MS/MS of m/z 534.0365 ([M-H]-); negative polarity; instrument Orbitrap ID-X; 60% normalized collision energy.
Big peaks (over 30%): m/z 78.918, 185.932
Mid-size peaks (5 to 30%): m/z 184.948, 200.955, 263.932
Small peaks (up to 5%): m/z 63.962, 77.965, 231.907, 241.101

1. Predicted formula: C27H22BrNO4S
2. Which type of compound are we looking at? Cinnamic acids and derivatives
3. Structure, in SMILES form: COc1ccc(Br)cc1S(=O)(=O)NC(=O)C=Cc1ccccc1Cc1ccc2ccccc2c1
